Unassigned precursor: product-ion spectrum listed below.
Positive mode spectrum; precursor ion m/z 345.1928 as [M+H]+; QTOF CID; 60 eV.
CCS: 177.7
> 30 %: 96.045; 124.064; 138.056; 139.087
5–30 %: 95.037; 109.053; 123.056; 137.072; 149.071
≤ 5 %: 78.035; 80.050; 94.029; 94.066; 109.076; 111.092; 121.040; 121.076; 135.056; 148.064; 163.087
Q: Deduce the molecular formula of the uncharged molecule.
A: C18H24N4O3
Q: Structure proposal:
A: CC(C)c1cc(C(=O)N2CCC(Oc3cccnc3N(C)C)C2)no1
